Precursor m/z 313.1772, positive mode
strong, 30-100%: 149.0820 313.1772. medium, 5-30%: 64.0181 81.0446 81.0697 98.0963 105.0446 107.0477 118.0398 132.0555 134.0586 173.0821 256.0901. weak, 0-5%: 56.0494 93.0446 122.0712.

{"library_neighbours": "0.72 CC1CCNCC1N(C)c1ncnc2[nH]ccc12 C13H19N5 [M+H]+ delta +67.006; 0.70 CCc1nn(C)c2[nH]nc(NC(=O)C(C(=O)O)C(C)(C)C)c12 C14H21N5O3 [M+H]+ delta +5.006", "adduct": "[M+H]+", "formula": "C16H20N6O", "smiles": "CC1CCN(C(=O)CC#N)CC1N(C)c1ncnc2[nH]ccc12", "name": "Tofacitinib", "instrument": "Orbitrap ID-X, MSn scans merged into one pseudo-MS2", "collision_energy": "NCE 20/40/45/60 merged"}
